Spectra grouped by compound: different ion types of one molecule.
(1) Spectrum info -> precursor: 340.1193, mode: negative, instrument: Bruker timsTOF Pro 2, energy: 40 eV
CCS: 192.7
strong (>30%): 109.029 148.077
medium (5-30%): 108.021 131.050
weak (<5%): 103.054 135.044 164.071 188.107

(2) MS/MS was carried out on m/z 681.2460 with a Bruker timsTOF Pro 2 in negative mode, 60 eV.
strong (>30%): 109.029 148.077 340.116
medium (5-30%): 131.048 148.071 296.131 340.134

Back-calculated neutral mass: 341.1266 from 340.1193 as [M-H]-; 341.1266 from 681.2460 as [2M-H]-.
formula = C19H19NO5
fragments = from the [2M-H]- precursor, 296.131 C18H18NO3-, 148.077 C9H10NO-, 109.029 C6H5O2-
smiles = O=C(CCc1ccccc1C(=O)O)NCC1COc2ccccc2O1
